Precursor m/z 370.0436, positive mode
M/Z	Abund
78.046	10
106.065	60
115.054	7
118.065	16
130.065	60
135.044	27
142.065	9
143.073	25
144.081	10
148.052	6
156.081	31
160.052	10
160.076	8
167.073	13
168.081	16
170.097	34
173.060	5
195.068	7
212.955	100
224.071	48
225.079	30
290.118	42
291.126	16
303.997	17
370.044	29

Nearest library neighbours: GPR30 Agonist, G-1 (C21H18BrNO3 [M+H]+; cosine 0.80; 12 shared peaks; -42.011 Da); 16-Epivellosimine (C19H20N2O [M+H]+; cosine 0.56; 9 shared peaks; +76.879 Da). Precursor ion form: [M+H]+. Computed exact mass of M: 369.0364. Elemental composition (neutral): C19H16BrNO2. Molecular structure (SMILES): O1COc2cc(C3Nc4ccccc4C4C=CCC43)c(Br)cc21. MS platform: Orbitrap ID-X. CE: merged NCE 20/30/60.
